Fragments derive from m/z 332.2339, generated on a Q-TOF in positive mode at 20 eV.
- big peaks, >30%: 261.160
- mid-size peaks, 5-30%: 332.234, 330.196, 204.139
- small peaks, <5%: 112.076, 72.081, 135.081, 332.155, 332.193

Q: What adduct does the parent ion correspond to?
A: [M+H]+
Q: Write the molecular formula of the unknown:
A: C19H29N3O2
Q: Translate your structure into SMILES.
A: COc1ccccc1C(CNC1CCC(=O)N(C)C1)N1CCCC1
